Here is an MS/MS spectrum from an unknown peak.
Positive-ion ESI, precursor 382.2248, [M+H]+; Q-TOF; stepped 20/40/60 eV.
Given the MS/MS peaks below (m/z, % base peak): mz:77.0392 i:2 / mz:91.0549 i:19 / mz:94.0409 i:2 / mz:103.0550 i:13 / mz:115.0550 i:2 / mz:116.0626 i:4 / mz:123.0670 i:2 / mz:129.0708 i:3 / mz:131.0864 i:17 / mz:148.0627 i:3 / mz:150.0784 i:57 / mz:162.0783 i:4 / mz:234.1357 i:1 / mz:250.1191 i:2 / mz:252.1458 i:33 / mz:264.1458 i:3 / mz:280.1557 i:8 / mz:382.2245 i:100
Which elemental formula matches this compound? C21H27N5O2. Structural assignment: CC(CO)(CO)Cn1cnc2c(N(C)CC3(c4ccccc4)CC3)ncnc21.
